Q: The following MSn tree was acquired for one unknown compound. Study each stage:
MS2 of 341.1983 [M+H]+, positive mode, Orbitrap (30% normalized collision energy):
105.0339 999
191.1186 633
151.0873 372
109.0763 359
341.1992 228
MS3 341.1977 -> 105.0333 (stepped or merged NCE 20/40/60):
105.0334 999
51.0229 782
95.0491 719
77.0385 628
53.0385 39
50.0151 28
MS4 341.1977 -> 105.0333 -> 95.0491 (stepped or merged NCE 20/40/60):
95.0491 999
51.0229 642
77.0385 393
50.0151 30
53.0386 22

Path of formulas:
C19H25N4O2+ -(C12H20N4O)-> C7H5O+
Formula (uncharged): C19H24N4O2. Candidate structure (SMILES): Cc1c(CCC(=O)N2CCN(C(=O)c3ccccc3)CC2)cnn1C.
